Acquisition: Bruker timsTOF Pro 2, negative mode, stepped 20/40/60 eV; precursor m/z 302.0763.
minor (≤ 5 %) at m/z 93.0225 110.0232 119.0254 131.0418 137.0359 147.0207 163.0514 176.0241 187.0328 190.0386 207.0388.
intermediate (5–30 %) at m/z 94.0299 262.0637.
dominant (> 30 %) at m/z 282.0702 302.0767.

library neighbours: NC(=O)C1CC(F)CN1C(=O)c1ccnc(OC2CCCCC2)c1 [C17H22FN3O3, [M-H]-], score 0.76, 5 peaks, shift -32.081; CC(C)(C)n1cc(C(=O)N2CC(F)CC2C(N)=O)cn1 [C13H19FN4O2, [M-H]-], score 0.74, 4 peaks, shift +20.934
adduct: [M-H]-
formula: C12H12F3N3O3
smiles: O=C(NC1CCN(CC(F)(F)F)C1=O)c1cncc(O)c1
